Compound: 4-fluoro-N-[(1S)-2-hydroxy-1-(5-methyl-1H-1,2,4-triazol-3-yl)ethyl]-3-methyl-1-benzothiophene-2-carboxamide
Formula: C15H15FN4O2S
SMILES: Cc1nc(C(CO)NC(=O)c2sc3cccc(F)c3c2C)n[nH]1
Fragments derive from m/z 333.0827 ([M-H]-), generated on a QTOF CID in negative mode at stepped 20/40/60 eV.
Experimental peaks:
82.041   4%; 96.057   50%; 107.037   2%; 124.052   33%; 137.047   33%; 145.012   3%; 164.010   3%; 165.018   25%; 167.058   8%; 208.024   10%; 303.072   100%; 315.073   6%; 333.083   73%
CCS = 250.0
